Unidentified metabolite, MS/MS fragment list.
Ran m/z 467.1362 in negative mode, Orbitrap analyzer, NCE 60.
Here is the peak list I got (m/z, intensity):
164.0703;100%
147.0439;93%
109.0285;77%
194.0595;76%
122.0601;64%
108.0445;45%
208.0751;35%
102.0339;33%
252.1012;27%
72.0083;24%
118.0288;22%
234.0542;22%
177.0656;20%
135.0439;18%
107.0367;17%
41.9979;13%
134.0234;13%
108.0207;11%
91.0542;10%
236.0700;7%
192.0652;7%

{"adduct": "[M+Cl]-", "formula": "C25H24N2O5", "smiles": "COc1cccc(NC(=O)C(Cc2ccccc2)NC(=O)C2COc3ccccc3O2)c1", "name": "EiM08-08788"}
